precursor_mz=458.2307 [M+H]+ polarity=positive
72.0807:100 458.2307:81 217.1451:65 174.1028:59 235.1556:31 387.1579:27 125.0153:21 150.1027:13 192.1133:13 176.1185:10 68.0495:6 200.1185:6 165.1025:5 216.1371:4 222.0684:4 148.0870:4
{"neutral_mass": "457.2245", "candidate_formulas": "C16H33ClF5N5O2 (-1.9 ppm), C17H28F5N7O2 (+2.1 ppm), C24H32ClN5O2 (-2.3 ppm), C17H37ClN5O5P (+2.9 ppm), C16H33ClFN7O5 (+4.0 ppm); 61 CHNOPSFCl formulas within 5 ppm", "formula": "C24H32ClN5O2", "diagnostic_ions": "125.0153 = chlorobenzyl", "groups": "amide, alcohol, secondary amine, benzene ring, piperazine, pyrimidine, aryl chloride", "smiles": "CC(C)NCC(C(=O)N1CCN(c2ncnc3c2C(C)CC3O)CC1)c1ccc(Cl)cc1", "name": "Ipatasertib", "instrument": "Orbitrap ID-X", "collision_energy": "merged NCE 15/20/60"}
